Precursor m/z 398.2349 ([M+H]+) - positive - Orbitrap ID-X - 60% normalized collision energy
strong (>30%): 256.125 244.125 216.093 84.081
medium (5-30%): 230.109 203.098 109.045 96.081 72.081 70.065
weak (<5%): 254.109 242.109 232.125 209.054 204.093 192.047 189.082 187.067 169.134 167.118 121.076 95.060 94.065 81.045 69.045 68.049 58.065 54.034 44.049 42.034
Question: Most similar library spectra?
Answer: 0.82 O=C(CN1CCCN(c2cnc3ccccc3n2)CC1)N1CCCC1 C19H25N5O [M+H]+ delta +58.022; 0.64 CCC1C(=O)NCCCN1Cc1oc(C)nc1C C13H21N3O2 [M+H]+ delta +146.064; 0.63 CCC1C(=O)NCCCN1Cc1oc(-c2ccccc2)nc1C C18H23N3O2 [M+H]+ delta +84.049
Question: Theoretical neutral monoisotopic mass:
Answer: 397.2278
Question: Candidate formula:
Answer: C22H28FN5O
Question: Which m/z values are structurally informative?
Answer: 109.045 = fluorobenzyl, 70.065 = pyrrolinium (proline/pyrrolidine immonium)
Question: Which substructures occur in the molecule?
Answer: amide, tertiary amine, benzene ring, pyrrolidine, pyrimidine, aryl fluoride
Question: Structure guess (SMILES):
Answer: c1(Cc2nccc(N3CCCN(CC(=O)N4CCCC4)CC3)n2)ccc(F)cc1
